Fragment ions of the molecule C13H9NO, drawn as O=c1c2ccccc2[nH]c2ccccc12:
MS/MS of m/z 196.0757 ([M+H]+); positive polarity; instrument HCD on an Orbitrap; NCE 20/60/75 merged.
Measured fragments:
# strong, >30%
167.073 [C12H9N+], 196.076 [C13H10NO+]
# medium, 5-30%
195.068 [C13H9NO+]
# weak, <5%
166.065 [C12H8N+], 168.081 [C12H10N+]
